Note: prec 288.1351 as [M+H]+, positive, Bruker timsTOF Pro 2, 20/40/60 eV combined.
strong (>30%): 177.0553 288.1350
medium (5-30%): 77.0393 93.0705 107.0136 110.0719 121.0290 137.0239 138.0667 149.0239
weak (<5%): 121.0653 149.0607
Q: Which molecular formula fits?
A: C15H17N3O3
Q: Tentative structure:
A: CN(C(=O)c1ccc2c(c1)OCCCO2)c1cnn(C)c1
